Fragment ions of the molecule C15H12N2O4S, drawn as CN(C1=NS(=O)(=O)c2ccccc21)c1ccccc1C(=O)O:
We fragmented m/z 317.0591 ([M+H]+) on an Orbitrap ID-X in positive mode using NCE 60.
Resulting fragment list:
TALL [above 30% of base peak] | 104.0491	105.0570	132.0441
MEDIUM [5-30%] | 91.0539	95.0488	105.0332	120.0441	133.0519	220.0633	235.0867	299.0486
